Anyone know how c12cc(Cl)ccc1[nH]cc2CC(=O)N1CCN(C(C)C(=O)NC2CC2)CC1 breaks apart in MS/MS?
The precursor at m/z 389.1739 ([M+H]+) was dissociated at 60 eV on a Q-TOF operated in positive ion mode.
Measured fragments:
tall [30-100%]: 164.0270
medium [5-30%]: 113.1081,128.0505
short [0-5%]: 84.0815,129.0576
